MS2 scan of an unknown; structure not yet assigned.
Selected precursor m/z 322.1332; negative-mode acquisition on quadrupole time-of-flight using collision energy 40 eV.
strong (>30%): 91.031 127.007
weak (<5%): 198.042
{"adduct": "[M-H]-", "formula": "C16H22ClN3O2", "name": "N-(3-chloropyridin-2-yl)-2-(2-cyclohexylacetamido)propanamide", "smiles": "CC(NC(=O)CC1CCCCC1)C(=O)Nc1ncccc1Cl"}
